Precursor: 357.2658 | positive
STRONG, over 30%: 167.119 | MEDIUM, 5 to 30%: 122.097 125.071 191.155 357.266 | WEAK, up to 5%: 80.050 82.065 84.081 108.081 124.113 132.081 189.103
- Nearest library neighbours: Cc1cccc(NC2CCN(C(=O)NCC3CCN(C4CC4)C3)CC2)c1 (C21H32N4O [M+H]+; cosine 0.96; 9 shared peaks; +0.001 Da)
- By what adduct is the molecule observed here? [M+H]+
- Neutral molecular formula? C21H32N4O
- Identify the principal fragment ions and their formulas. 191.155 C12H19N2+; 167.119 C9H15N2O+; 125.071 C6H9N2O+; 122.097 C8H12N+; 84.081 C5H10N+
- Signature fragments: 84.081 = tetrahydropyridinium (piperidine type)
- Which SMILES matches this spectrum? CN(c1ccccc1)C1CCN(C(=O)NCC2CCN(C3CC3)C2)CC1
- MS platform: Bruker timsTOF Pro 2
- Collision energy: stepped 20/40/60 eV
- CCS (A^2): 192.9
